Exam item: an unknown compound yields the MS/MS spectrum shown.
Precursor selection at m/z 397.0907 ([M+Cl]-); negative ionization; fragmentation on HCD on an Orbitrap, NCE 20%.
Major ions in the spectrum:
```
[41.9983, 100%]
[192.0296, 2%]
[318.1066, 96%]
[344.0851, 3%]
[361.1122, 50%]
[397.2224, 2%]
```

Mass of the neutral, [M+Cl]- basis: 397.0907 - 34.9694 = 362.1213 Da
Accurate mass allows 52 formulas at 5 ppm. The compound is C17H19FN4O2S (+0.1 ppm, 10 rings plus double bonds).
MS2 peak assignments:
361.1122 C17H18FN4O2S-, loss of hydrogen chloride (ClH)
318.1066 C16H17FN3OS-, loss of CH2ClNO
41.9983 CNO-, loss of C16H19ClFN3OS; cyanate
Formula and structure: C17H19FN4O2S; NC(=O)Nc1cc(-c2cccc(F)c2)sc1C(=O)NC1CCCNC1
